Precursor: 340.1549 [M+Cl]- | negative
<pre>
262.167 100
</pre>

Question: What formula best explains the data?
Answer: C15H23N5O2
Question: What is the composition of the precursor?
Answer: C15H23ClN5O2-
Question: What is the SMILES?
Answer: CCc1nnc2n1CC(NC(=O)C1CCCN1C(C)=O)CC2
Question: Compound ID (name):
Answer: (2S)-1-acetyl-N-{3-ethyl-5H,6H,7H,8H-[1,2,4]triazolo[4,3-a]pyridin-6-yl}pyrrolidine-2-carboxamide
Question: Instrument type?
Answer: Bruker timsTOF Pro 2
Question: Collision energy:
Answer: 40 eV
Question: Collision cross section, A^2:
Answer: 186.2
